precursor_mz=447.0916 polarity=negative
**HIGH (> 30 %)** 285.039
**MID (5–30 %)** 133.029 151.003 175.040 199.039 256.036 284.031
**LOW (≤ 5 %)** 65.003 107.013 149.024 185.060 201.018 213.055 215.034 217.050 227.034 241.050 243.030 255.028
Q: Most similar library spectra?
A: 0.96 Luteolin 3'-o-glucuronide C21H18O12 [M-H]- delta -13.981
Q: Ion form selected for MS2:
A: [M-H]-
Q: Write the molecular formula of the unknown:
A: C21H20O11
Q: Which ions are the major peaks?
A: 285.039 C15H9O6-, 151.003 C7H3O4-, 133.029 C8H5O2-
Q: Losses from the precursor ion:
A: C6H10O5 (an anhydrohexose) to 285.039
Q: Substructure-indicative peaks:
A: 151.003 = flavonoid A-ring RDA ion (1,3A-)
Q: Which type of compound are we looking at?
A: Flavonoids / Flavonoid glycosides
Q: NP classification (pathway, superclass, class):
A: Shikimates and Phenylpropanoids / Flavonoids
Q: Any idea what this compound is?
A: luteolin-4'-o-glucoside
Q: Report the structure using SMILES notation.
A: O=c1cc(-c2ccc(OC3OC(CO)C(O)C(O)C3O)c(O)c2)oc2cc(O)cc(O)c12
Q: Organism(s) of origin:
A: Punica granatum, Pseudognaphalium affine, Phillyrea latifolia, Lathyrus pratensis and 7 more
Q: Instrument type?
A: Orbitrap ID-X
Q: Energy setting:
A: NCE 60
